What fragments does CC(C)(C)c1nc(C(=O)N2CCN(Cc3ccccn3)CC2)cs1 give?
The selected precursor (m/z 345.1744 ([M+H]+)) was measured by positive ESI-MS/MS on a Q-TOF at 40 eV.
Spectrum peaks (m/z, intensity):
92.0499 5 C6H6N+
111.9858 2 C4H2NOS+
134.0838 2 C8H10N2+
135.0923 12 C8H11N2+
167.0643 20 C8H11N2S+
168.0484 100 C8H10NOS+
170.0456 6 C10H6N2O+
211.0903 70 C10H15N2OS+
213.0872 4
222.0817 2 C11H14N2OS+
237.1059 22 C12H17N2OS+
302.1322 9 C16H20N3OS+
327.1640 10 C18H23N4S+
345.1745 3 C18H25N4OS+
CCS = 189.7
